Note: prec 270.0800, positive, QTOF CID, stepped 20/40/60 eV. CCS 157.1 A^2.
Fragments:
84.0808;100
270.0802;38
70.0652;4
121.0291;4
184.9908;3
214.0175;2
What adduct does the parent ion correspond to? [M+H]+. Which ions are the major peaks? 121.0291 C7H5O2+, 84.0808 C5H10N+, 70.0652 C4H8N+. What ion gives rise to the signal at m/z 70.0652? C4H8N+. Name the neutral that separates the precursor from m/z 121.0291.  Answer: C5H11NO2S. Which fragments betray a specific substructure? 84.0808 = tetrahydropyridinium (piperidine type). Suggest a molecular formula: C12H15NO4S. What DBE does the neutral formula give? 6. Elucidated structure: O=C(O)c1ccc(S(=O)(=O)N2CCCCC2)cc1. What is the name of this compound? 4-(piperidine-1-sulfonyl)benzoic acid.
